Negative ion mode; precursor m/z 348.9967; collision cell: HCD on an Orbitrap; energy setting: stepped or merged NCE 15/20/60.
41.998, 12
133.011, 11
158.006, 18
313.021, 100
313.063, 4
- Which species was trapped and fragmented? [M+Cl]-
- Molecular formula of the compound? C16H11ClN2OS
- What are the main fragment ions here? 158.006 C9H4NS-, 133.011 C8H5S-, 41.998 CNO-
- Is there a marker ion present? 41.998 = cyanate
- Annotation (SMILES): O=C(NN=Cc1cccc(Cl)c1)c1csc2ccccc12
